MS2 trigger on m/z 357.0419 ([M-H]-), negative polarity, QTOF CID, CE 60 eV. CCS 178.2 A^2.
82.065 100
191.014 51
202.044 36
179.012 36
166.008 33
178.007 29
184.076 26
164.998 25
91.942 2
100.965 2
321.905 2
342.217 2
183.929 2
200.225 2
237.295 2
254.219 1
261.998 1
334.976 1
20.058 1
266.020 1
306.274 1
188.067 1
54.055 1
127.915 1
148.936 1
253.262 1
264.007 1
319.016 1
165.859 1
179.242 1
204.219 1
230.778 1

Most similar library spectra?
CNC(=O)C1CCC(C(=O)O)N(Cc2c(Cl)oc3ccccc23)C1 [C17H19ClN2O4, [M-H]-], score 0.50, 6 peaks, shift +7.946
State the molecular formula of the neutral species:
C15H16Cl2N2O4
What's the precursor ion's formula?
C15H15Cl2N2O4-
Fragment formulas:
178.007 C9H5ClNO-, 166.008 C8H5ClNO-, 82.065 C5H8N-
Canonical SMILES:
CNC(=O)C1CCC(C(=O)O)N(C(=O)c2cc(Cl)ccc2Cl)C1
